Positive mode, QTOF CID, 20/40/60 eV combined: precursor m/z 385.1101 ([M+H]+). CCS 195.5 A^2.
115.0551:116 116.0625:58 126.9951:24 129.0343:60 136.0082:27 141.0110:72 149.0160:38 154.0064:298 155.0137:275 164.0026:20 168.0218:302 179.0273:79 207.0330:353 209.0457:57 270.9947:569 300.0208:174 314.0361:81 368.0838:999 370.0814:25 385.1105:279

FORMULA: C16H21ClN4O3S
FRAGMENTS: 368.0838 C16H19ClN3O3S+; 300.0208 C11H11ClN3O3S+; 270.9947 C10H8ClN2O3S+; 207.0330 C8H7N4OS+; 154.0064 C5H4N3OS+
SMILES: COc1ccc(Cl)cc1-n1cc(S(=O)(=O)N2CCC(N)CC2C)cn1
